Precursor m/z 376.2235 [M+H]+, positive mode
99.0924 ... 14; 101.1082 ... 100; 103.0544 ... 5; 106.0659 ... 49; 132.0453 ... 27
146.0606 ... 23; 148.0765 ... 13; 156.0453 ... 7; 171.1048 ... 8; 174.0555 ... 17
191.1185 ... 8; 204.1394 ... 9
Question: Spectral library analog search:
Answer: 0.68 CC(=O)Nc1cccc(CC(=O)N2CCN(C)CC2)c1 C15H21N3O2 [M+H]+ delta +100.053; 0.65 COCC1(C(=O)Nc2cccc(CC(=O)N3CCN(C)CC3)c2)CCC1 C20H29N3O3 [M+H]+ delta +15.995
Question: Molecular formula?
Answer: C20H29N3O4
Question: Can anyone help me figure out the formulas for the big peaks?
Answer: 204.1394 C13H18NO+; 174.0555 C10H8NO2+; 148.0765 C9H10NO+; 146.0606 C9H8NO+; 132.0453 C8H6NO+; 106.0659 C7H8N+; 101.1082 C5H13N2+; 99.0924 C5H11N2+
Question: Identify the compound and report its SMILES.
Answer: CC(C)(C)C(C(=O)O)C(=O)Nc1cccc(CC(=O)N2CCN(C)CC2)c1
Question: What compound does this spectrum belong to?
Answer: 3,3-dimethyl-2-({3-[2-(4-methylpiperazin-1-yl)-2-oxoethyl]phenyl}carbamoyl)butanoic acid
Question: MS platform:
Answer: Bruker timsTOF Pro 2
Question: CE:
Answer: 60 eV
Question: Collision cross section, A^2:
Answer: 187.5
